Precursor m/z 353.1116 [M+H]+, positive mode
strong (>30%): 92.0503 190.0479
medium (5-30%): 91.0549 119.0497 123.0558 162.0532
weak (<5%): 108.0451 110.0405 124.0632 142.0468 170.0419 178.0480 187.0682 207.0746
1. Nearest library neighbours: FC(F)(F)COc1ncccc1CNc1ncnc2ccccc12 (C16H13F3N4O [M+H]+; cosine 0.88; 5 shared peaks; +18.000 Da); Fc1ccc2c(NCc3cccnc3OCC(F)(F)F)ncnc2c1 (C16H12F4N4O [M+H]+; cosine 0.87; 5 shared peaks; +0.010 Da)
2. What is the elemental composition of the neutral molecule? C17H15F3N2O3
3. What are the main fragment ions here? 190.0479 C8H7F3NO+; 162.0532 C7H7F3N+; 123.0558 C6H7N2O+
4. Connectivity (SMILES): c1(OCC(F)(F)F)ncccc1CNC(=O)C1Cc2ccccc2O1
5. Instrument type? Bruker timsTOF Pro 2
6. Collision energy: 40 eV
7. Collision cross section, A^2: 173.9
